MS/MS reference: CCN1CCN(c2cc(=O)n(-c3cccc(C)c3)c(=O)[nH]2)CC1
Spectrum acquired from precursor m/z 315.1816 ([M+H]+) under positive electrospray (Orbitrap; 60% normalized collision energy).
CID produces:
44.0493:63[C2H6N+] 68.0491:24[C4H6N+] 70.0284:29 70.0648:37[C4H8N+] 72.0804:94[C4H10N+] 96.0804:30[C6H10N+] 109.0756:24 111.0550:80 113.1070:26[C6H13N2+] 134.0597:100 137.0707:40 139.1227:49
